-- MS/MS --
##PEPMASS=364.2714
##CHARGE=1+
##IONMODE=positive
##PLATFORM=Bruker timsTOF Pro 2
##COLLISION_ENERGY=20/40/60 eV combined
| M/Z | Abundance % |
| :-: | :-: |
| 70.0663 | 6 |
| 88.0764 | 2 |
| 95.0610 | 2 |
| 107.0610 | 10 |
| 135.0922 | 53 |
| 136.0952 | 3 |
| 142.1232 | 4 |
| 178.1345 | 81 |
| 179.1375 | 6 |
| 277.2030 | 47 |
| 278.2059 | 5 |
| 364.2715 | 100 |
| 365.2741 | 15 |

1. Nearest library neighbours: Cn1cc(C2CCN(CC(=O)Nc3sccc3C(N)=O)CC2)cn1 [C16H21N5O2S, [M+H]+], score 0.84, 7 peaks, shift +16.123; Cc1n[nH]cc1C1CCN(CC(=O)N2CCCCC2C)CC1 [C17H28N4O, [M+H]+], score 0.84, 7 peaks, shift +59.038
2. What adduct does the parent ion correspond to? [M+H]+
3. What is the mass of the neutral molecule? 363.2634
4. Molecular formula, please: C19H33N5O2
5. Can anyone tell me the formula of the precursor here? C19H34N5O2+
6. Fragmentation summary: 277.2030 C15H25N4O+; 178.1345 C10H16N3+; 135.0922 C8H11N2+
7. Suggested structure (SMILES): Cn1cc(C2CCN(CC(=O)NCC(C)(C)N3CCOCC3)CC2)cn1
